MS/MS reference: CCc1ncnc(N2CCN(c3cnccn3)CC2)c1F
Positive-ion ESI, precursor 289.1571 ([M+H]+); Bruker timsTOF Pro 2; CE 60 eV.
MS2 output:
strong (>30%): 79.0296 [C4H3N2+] 126.0589 [C6H7FN2+] 133.0637 141.0826 148.0873 [C8H10N3+]
medium (5-30%): 93.0452 [C5H5N2+] 95.0610 98.0406 99.0440 100.0433 112.0435 [C5H5FN2+] 125.0515 [C6H6FN2+] 132.0562 [C7H6N3+] 140.0730 153.0700
CCS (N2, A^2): 168.8
